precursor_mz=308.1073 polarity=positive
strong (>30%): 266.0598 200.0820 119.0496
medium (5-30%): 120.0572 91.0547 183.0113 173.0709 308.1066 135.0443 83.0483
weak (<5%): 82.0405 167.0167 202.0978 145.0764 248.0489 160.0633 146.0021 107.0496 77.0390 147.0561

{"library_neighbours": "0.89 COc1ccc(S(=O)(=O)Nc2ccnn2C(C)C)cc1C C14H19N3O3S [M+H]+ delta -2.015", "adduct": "[M+H]+", "neutral_mass": "307.0991", "formula": "C14H17N3O3S", "diagnostic_ions": "91.0547 = benzyl/tropylium", "smiles": "CC(C)n1nccc1NS(=O)(=O)c1ccc2c(c1)CCO2", "instrument": "Bruker timsTOF Pro 2", "collision_energy": "20/40/60 eV combined", "ccs": "171.7"}
